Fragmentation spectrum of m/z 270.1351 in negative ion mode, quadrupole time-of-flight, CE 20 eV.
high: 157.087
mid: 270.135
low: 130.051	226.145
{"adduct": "[M-H]-", "formula": "C13H21NO5", "fragments": "157.087 C8H13O3-", "smiles": "O=C(O)C1COCCN1C(=O)COC1CCCCC1", "name": "4-[2-(cyclohexyloxy)acetyl]morpholine-3-carboxylic acid"}
